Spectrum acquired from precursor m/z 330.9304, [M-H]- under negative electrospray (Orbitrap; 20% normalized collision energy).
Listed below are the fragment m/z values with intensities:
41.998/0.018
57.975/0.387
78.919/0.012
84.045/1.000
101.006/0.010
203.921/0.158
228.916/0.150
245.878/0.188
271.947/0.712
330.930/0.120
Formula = C11H10BrClN2OS
Smiles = O=C(NC(=S)Nc1ccc(Br)c(Cl)c1)C1CC1
